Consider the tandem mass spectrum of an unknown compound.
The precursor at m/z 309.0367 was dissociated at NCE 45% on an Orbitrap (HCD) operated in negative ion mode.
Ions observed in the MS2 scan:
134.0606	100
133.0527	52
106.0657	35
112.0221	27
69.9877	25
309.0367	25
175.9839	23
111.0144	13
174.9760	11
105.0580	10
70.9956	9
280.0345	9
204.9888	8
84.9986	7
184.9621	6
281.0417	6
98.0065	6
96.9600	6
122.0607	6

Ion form [M-H]-; neutral M computed as 309.0367 + 1.0073 = 310.0440.
Against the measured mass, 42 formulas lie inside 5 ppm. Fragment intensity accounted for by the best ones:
C8H15ClN6OS2 +0.8 ppm, 87%
C13H14N2O3S2 -2.0 ppm, 94%
C11H8F2N6OS -2.8 ppm, 89%
No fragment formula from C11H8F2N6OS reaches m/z 174.9760, yet C13H14N2O3S2 explains it as C5H5NO2S2-.
The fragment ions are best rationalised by C13H14N2O3S2 (delta -2.0 ppm, RDBE 8).
Explained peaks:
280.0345 C12H12N2O2S2-, loss of CHO
175.9839 C5H6NO2S2-, loss of C8H7NO
174.9760 C5H5NO2S2-, loss of C8H8NO
134.0606 C8H8NO-, loss of C5H5NO2S2
133.0527 C8H7NO-, loss of C5H6NO2S2
112.0221 C5H6NS-, loss of C8H7NO3S
111.0144 C5H5NS-, loss of C8H8NO3S
106.0657 C7H8N-, loss of C6H5NO3S2
105.0580 C7H7N-, loss of C6H6NO3S2
Substructures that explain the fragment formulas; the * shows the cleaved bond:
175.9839 *S(=O)(=O)c1sc(C)nc1C
174.9760 *S(=O)(=O)c1sc(C)nc1C
134.0606 *Nc1ccc2c(c1)COC2
133.0527 *Nc1ccc2c(c1)COC2
Answer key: N-(1,3-dihydro-2-benzofuran-5-yl)-2,4-dimethyl-1,3-thiazole-5-sulfonamide (C13H14N2O3S2); SMILES Cc1nc(C)c(S(=O)(=O)Nc2ccc3c(c2)COC3)s1
